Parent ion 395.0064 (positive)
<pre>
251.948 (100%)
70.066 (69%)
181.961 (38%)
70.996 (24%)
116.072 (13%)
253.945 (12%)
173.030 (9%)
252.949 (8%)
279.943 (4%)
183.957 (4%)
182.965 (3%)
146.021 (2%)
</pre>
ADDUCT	[M+H]+
FORMULA	C16H15BrN2O3S
FRAGMENTS	279.943 C11H7BrNOS+; 251.948 C10H7BrNS+; 173.030 C10H7NS+; 116.072 C5H10NO2+; 70.066 C4H8N+
SMILES	O=C(O)C1CCCN1C(=O)Cc1csc(-c2cccc(Br)c2)n1
NAME	1-{2-[2-(3-bromophenyl)-1,3-thiazol-4-yl]acetyl}pyrrolidine-2-carboxylic acid
INSTRUMENT	Bruker timsTOF Pro 2
COLLISION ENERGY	60 eV
CCS	181.6
